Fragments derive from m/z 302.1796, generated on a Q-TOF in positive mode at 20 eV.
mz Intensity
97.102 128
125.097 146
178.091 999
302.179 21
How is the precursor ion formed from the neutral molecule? [M+H]+
Which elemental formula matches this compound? C15H27NO3S
Parent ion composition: C15H28NO3S+
Which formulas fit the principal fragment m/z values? 178.091 C7H16NO2S+, 125.097 C8H13O+, 97.102 C7H13+
Tentative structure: C1CC1N(C(=O)CC1CCCCC1)C(C)CS(C)(=O)=O
